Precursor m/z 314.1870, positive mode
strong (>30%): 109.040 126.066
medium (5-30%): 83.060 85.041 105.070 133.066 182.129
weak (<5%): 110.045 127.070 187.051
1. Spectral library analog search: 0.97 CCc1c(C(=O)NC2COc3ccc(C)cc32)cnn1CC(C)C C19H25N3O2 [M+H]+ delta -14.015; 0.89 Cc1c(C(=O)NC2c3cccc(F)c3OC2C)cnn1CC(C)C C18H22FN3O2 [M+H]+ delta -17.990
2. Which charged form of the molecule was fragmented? [M+H]+
3. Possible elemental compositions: C9H25FN7O2P (+1.9 ppm), C18H23N3O2 (+2.2 ppm), C15H27ClF3N (+4.2 ppm), C13H29FNO4P (-6.7 ppm), C11H28N3O5P (+9.8 ppm); 25 CHNOPSFCl formulas within 10 ppm
4. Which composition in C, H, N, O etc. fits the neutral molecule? C18H23N3O2
5. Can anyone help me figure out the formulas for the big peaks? 133.066 C9H9O+; 126.066 C5H8N3O+; 109.040 C5H5N2O+; 105.070 C8H9+; 83.060 C4H7N2+
6. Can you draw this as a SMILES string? CC(C)Cn1ncc(C(=O)NC2COc3ccc(C)cc32)c1C
7. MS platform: Bruker timsTOF Pro 2
8. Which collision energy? 40 eV
9. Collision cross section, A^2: 186.2
